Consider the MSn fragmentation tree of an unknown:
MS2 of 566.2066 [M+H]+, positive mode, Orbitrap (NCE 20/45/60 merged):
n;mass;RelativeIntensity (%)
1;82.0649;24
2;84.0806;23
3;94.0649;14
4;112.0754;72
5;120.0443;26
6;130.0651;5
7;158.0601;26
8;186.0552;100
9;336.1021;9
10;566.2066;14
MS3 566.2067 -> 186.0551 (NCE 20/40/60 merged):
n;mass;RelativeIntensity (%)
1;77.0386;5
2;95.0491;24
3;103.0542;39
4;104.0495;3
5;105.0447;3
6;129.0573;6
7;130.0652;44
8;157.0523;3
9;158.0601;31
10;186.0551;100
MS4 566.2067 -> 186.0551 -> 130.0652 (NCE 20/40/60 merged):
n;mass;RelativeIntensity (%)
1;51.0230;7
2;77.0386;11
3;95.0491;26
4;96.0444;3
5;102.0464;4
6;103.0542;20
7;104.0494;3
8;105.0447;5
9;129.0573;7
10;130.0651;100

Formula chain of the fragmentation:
C31H29ClN7O2+ -(C20H21ClN6)-> C11H8NO2+ -(C2O2)-> C9H8N+
FORMULA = C31H28ClN7O2
SMILES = CN(C)CC=CC(=O)Nc1ccc(C(=O)Nc2cccc(Nc3ncc(Cl)c(-c4c[nH]c5ccccc45)n3)c2)cc1
NAME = THZ1
